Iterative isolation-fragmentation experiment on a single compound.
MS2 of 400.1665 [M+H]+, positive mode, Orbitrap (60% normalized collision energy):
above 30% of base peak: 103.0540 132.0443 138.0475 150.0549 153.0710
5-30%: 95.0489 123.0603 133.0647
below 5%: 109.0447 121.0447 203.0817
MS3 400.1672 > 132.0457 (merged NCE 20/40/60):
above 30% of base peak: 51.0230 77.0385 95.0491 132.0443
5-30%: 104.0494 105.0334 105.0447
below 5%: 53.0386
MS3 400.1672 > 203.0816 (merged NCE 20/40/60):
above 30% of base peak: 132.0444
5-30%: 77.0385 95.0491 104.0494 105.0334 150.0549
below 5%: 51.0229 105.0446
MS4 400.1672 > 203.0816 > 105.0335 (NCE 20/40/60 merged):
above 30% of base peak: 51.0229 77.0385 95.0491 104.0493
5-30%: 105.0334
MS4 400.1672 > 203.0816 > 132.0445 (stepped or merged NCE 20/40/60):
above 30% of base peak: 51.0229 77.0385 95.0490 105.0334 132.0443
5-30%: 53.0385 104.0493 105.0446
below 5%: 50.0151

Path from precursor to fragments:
C21H23FN3O4+ -(C10H12FNO2)-> C11H11N2O2+ -(C4H6N2O)-> C7H5O+
C21H23FN3O4+ -(C10H12FNO2)-> C11H11N2O2+ -(C3H5NO)-> C8H6NO+
Predicted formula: C21H22FN3O4. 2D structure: O=c1n(CC)c(=O)c2ccccc2n1CC(=O)NC(C)c1cc(F)ccc1OC.
